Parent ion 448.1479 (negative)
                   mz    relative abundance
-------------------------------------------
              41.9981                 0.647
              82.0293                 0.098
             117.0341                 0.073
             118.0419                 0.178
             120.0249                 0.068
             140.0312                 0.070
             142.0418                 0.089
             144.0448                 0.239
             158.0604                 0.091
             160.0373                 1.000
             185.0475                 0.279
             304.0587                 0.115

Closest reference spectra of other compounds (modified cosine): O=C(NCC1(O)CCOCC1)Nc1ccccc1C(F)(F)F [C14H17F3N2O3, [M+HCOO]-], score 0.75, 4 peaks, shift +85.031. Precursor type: [M-H]-. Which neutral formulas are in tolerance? C16H32FNO8S2 (-0.4 ppm), C18H31Cl2F2NO5 (+1.0 ppm), C22H22F3N3O4 (-2.4 ppm), C14H24ClN9O6 (+3.0 ppm), C16H29ClN7O2PS (+4.9 ppm); 111 CHNOPSFCl formulas within 5 ppm. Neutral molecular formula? C22H22F3N3O4. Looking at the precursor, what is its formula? C22H21F3N3O4-. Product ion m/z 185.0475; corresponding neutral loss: C11H14F3N2O2. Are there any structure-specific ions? 41.9981 = cyanate. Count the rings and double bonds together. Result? 12. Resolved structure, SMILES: COCCOc1ccc(C2NC(=O)NC(C)=C2C(=O)Nc2ccccc2C(F)(F)F)cc1. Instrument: Orbitrap ID-X. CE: NCE 60.
